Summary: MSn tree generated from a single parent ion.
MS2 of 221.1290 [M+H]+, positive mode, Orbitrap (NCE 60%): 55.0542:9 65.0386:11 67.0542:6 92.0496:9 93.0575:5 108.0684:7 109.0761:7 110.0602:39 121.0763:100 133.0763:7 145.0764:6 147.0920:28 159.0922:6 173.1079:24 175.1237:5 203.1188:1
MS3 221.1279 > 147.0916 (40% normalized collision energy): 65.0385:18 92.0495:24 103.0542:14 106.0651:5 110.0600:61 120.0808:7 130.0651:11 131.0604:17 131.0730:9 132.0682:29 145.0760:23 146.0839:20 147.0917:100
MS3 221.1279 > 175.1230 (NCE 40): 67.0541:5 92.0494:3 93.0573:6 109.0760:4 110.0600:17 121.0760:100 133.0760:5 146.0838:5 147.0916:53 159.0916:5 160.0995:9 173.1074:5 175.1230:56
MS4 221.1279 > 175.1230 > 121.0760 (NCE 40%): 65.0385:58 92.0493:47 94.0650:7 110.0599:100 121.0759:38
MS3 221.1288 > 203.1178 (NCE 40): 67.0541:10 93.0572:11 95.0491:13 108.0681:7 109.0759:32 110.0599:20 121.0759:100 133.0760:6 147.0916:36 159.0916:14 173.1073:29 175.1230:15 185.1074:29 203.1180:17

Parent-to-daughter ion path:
C12H17N2O2+ -(C3H6O2)-> C9H11N2+
C12H17N2O2+ -(CH2O2)-> C11H15N2+ -(C4H6)-> C7H9N2+
C12H17N2O2+ -(H2O)-> C12H15N2O+
FORMULA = C12H16N2O2
SMILES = Cc1ccc(N2CCC(C(=O)O)CC2)nc1
